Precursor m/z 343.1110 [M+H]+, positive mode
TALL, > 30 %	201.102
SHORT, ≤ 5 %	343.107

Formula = C18H18N2O3S
Fragments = 201.102 C12H13N2O+
Groups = sulfone; benzene ring; pyrazole
Smiles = Cc1c(CS(=O)(=O)c2ccccc2)c(=O)n(-c2ccccc2)n1C
Instrument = Orbitrap ID-X
Collision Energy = NCE 20
